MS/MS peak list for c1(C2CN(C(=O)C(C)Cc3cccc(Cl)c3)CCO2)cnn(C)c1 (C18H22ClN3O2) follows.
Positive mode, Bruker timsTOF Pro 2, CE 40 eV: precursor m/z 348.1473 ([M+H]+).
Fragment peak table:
83.061 10.8
86.060 23.5
109.077 3.4
123.080 3.9
125.016 100.0
125.072 4.1
153.047 11.5
168.114 15.3
